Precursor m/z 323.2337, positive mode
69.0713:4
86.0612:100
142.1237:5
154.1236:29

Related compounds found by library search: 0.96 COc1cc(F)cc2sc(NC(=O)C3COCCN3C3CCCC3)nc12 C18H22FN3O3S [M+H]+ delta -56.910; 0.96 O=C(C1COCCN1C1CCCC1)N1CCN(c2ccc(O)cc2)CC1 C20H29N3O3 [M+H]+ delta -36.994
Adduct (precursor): [M+H]+
Molecular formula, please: C18H30N2O3
Functional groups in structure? amide; tertiary amine; morpholine; pyrrolidine
Molecular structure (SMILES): CC1(C)CN(C(=O)C2COCCN2C2CCCC2)C2COCC21
Instrument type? Bruker timsTOF Pro 2
Which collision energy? 60 eV
CCS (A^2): 176.4
